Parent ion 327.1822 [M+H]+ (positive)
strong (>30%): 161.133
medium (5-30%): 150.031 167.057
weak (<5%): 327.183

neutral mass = 326.1743
formula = C18H22N4O2
precursor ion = C18H23N4O2+
rdbe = 10
smiles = CC(NC(=O)c1nccnc1C(N)=O)c1ccc(C(C)(C)C)cc1
instrument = Bruker timsTOF Pro 2
collision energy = 20 eV
ccs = 187.5
